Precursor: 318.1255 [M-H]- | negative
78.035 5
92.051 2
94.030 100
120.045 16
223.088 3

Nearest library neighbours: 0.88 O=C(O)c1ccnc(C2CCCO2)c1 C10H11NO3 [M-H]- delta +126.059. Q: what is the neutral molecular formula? C19H17N3O2. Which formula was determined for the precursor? C19H16N3O2-. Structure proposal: c1(C(Cn2ccccc2=O)NC(=O)c2ccncc2)ccccc1. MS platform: Bruker timsTOF Pro 2. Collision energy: 40 eV. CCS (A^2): 177.2.
